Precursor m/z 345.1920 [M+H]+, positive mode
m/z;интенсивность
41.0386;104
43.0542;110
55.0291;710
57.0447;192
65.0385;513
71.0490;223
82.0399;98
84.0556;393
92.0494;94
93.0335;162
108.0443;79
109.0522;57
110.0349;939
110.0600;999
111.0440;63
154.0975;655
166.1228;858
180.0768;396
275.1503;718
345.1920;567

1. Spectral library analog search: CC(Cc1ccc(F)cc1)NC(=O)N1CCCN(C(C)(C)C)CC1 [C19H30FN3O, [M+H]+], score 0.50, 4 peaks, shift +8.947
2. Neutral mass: 344.1848
3. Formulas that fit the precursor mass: C14H29FO8 (+0.2 ppm), C18H24N4O3 (-0.3 ppm), C12H25N8O2P (+2.7 ppm); 22 CHNOPSFCl formulas within 5 ppm
4. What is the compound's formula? C18H24N4O3
5. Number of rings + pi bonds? 9
6. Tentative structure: CCCCOc1ccc(NC(=O)Nc2cnn(C3CCOC3)c2)cc1
7. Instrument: Orbitrap ID-X, MSn scans merged into one pseudo-MS2
8. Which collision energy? merged NCE 20/40/45/60
